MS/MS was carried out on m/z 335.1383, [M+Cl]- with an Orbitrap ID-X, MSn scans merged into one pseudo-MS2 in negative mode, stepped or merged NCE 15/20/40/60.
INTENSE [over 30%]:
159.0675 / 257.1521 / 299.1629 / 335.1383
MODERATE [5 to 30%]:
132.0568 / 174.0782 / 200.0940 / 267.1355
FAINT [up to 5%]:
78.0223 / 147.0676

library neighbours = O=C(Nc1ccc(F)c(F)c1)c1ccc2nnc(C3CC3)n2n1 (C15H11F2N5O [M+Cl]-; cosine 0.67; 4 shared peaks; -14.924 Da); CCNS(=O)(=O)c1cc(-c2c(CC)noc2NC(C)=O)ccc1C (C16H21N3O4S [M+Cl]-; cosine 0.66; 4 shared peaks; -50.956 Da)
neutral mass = 300.1699
formula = C15H20N6O
fragments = 299.1629 C15H19N6O-; 267.1355 C14H15N6-; 257.1521 C13H17N6-; 174.0782 C8H8N5-; 159.0675 C8H7N4-
neutral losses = ClH (hydrogen chloride) to 299.1629
smiles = CC(=O)N1CCC(Nc2ccc3nnc(C4CC4)n3n2)CC1
